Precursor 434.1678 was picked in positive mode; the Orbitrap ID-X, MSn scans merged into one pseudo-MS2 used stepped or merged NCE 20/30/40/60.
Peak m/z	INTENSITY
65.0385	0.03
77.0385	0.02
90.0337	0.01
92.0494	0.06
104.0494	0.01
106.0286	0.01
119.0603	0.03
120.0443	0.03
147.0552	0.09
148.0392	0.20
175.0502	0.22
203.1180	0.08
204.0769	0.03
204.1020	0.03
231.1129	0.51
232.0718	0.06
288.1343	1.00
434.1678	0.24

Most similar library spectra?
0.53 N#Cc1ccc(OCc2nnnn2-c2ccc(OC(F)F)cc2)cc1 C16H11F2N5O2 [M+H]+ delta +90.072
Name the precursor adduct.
[M+H]+
Molecular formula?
C22H22F3N3O3
Anyone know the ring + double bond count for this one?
12
Any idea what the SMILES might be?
Cn1c2c(c(=O)n(C)c1=O)C(c1ccc(C(F)(F)F)cc1)C1=C(CC(C)(C)CC1=O)N2
